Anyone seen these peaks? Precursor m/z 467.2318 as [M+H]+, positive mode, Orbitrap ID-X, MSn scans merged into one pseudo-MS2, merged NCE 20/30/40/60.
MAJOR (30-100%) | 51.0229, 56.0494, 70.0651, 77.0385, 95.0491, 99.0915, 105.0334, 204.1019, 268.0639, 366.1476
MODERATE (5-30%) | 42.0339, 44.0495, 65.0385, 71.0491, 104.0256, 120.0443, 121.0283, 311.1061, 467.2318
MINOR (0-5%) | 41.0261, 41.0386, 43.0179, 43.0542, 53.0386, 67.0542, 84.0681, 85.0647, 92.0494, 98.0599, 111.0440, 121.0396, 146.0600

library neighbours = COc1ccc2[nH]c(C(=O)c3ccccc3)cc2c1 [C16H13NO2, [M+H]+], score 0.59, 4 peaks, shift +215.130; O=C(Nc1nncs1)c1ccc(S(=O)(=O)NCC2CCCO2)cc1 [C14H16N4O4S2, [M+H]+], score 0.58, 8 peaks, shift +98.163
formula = C22H34N4O5S
fragments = 366.1476 C17H24N3O4S+, 268.0639 C12H14NO4S+, 105.0334 C7H5O+, 99.0915 C5H11N2+, 77.0385 C6H5+, 70.0651 C4H8N+, 56.0494 C3H6N+, 51.0229 C4H3+
diagnostic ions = 105.0334 = benzoyl; 77.0385 = phenyl
smiles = CCC(C)NC(=O)CN1CCN(C(=O)c2ccc(S(=O)(=O)NCC3CCCO3)cc2)CC1
